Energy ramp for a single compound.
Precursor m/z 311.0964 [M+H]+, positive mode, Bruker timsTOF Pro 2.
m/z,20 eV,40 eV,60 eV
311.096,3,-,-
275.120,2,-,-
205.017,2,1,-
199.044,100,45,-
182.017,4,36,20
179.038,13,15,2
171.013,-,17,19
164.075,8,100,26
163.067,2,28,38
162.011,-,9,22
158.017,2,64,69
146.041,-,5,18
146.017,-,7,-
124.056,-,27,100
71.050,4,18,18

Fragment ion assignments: 199.044 C9H9ClFN2+, 164.075 C9H9FN2+, 163.067 C9H8FN2+, 71.050 C4H7O+. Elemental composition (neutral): C15H16ClFN2O2. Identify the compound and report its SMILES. o1nc(CCc2c(F)cccc2Cl)nc1CC1CCCO1. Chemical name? 3-[2-(2-chloro-6-fluorophenyl)ethyl]-5-[(oxolan-2-yl)methyl]-1,2,4-oxadiazole.
